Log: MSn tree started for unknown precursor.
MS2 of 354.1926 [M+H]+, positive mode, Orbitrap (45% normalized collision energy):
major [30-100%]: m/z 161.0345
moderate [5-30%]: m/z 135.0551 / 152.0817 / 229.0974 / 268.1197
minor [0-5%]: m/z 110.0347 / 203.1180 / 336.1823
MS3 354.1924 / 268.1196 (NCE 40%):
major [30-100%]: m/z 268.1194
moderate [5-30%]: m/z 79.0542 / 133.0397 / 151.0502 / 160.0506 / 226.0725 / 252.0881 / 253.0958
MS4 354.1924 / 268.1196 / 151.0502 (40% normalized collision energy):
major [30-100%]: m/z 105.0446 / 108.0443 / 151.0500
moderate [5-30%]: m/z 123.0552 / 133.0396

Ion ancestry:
C19H24N5O2+, minus C5H10O gives C14H14N5O+
- Best-fit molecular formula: C19H23N5O2
- Candidate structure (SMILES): CC(C)c1cc(NC(=O)c2ccc3c(c2)[nH]c(=O)n3C2CCCC2)n[nH]1
